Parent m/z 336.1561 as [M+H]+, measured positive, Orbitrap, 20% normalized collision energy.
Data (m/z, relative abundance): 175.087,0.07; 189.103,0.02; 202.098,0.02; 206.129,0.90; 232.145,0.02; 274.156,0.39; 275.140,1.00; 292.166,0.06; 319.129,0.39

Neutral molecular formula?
C16H21N3O5
Please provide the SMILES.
COC(C)(C(=O)O)C(=O)N1CCN(c2ccc(C(N)=O)cc2)CC1
